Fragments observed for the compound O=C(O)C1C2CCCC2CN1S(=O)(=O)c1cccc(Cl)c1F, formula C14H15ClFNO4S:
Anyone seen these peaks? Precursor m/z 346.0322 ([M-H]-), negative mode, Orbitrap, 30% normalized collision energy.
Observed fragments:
64.9701 Th / 2 "HO2S-"
126.9954 Th / 23
128.9912 Th / 70 "C6H3ClF-"
152.0716 Th / 26 "C8H10NO2-"
172.9809 Th / 2
190.9576 Th / 100
